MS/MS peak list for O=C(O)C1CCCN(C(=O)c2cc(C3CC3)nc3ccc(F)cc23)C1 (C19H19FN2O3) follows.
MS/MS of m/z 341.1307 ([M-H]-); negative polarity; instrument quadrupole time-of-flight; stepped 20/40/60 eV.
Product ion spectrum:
intense (30-100%): m/z 341.1301 [C19H18FN2O3-] 297.1405 [C18H18FN2O-] 186.0720 [C12H9FN-] 166.0660 [C12H8N-]
CCS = 191.9
